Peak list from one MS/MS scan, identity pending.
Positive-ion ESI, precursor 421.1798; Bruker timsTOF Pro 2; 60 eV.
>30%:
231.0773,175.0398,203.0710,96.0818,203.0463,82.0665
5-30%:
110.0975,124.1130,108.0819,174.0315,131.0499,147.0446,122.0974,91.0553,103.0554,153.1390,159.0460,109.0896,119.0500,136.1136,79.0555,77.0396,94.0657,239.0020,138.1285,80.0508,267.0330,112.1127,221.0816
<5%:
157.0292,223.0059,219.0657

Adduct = [M+H]+
Neutral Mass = 420.1719
Precursor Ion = C21H29N2O5S+
Fragments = 203.0710 C12H11O3+; 175.0398 C10H7O3+; 131.0499 C9H7O+; 124.1130 C8H14N+; 110.0975 C7H12N+; 108.0819 C7H10N+; 96.0818 C6H10N+; 82.0665 C5H8N+
Formula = C21H28N2O5S
Rdbe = 9
Groups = ester; secondary amine; sulfonamide; benzene ring; piperidine; furan
Name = ethyl 5-{3,9-diazaspiro[5.5]undecane-3-sulfonyl}-3-methyl-1-benzofuran-2-carboxylate
Smiles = c1c(S(=O)(=O)N2CCC3(CCNCC3)CC2)ccc2oc(C(=O)OCC)c(C)c12
